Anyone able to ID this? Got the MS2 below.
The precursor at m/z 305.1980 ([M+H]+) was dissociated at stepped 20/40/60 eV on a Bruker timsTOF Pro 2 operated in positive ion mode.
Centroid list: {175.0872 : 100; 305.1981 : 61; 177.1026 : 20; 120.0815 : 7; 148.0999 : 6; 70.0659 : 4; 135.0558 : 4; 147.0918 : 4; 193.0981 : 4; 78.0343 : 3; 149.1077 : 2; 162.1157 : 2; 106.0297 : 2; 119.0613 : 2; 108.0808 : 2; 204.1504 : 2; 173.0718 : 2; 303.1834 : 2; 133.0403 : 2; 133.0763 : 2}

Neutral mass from [M+H]+: 305.1980 - 1.0073 = 304.1907 Da.
12 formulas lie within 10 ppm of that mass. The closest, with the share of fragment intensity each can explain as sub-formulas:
C16H24N4O2 +2.6 ppm, 95%
C11H25ClN8 +5.4 ppm, 76%
C9H21FN10O +7.7 ppm, 85%
C16H24N4O2 is favoured by the fragmentation data (+2.6 ppm; RDBE 7).
Proposed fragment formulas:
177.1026 C10H13N2O+, loss of C6H12N2O
175.0872 C10H11N2O+, loss of C6H14N2O
148.0999 C9H12N2+, loss of C7H13N2O2
135.0558 C7H7N2O+, loss of C9H18N2O
70.0659 C4H8N+, loss of C12H17N3O2; pyrrolinium (proline/pyrrolidine immonium)
ID: C1CCN(c2ccc(C(=O)N3CCN(CCO)CC3)cn2)C1  FORMULA: C16H24N4O2
